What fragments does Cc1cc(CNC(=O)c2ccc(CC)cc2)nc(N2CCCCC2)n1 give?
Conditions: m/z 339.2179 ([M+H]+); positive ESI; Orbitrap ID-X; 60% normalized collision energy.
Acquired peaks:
MZ	Relative	Ion
79.0538	0.079	C6H7+
103.0538	0.050	C8H7+
105.0694	0.079	C8H9+
123.0799	0.072
133.0643	1.000	C9H9O+
133.0756	0.138	C8H9N2+
162.1023	0.035	C9H12N3+
190.1336	0.025	C11H16N3+
206.1524	0.048	C11H18N4+
